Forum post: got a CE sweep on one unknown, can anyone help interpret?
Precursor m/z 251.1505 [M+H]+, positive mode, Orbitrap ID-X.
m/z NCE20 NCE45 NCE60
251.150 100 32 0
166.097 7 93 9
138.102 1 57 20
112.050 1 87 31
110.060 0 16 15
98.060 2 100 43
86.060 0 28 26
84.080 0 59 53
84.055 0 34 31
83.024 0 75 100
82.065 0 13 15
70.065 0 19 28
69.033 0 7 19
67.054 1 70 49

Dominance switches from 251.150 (C12H19N4O2+) to 83.024 (C3H3N2O+) across the collision energy range.
Determine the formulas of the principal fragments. 166.097 C8H12N3O+, 138.102 C7H12N3+, 112.050 C4H6N3O+, 110.060 C6H8NO+, 98.060 C5H8NO+, 86.060 C4H8NO+, 84.080 C5H10N+, 84.055 C3H6N3+. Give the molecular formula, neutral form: C12H18N4O2. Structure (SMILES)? Cc1nnc(N2CCCC(N3CCCC3=O)C2)o1.
